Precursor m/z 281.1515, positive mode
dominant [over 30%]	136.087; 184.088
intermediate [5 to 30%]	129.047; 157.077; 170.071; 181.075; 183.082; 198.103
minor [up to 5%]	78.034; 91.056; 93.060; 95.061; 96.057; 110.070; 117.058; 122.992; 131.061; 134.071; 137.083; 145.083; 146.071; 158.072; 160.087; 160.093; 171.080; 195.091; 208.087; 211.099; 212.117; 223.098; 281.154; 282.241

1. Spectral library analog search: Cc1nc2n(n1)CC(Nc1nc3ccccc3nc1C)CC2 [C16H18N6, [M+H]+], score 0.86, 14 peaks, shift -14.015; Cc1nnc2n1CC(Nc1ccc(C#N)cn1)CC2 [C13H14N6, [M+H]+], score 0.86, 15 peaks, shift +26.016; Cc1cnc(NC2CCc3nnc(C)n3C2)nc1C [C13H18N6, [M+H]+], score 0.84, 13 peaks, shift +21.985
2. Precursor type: [M+H]+
3. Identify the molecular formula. C15H16N6
4. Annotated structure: Cc1nc2n(n1)CC(Nc1cnc3ccccc3n1)CC2
5. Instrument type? Bruker timsTOF Pro 2
6. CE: 40 eV
7. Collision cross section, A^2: 167.7
